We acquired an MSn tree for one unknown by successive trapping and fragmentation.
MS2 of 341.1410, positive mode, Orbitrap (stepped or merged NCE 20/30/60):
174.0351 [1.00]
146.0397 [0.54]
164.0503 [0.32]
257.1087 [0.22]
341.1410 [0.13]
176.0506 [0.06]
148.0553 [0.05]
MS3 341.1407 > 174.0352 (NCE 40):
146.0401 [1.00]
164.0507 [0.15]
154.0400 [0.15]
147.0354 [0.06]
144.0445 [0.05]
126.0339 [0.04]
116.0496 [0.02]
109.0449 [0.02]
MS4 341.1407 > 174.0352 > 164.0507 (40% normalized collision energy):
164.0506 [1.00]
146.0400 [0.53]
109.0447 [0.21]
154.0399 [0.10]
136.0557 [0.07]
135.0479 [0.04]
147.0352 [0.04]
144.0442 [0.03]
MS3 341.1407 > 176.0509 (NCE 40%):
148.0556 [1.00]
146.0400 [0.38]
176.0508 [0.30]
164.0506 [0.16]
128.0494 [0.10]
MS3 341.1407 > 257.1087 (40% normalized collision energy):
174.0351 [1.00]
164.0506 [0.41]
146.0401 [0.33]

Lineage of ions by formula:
C18H18FN4O2+ -(C8H13N3O)-> C10H5FNO+
C18H18FN4O2+ -(C8H11N3O)-> C10H7FNO+
C18H18FN4O2+ -(C3H4N2O)-> C15H14FN2O+
{"adduct": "[M+H]+", "formula": "C18H17FN4O2", "smiles": "n1c(C2CCCCN2C(=O)c2cnc3ccc(F)cc3c2)noc1C"}
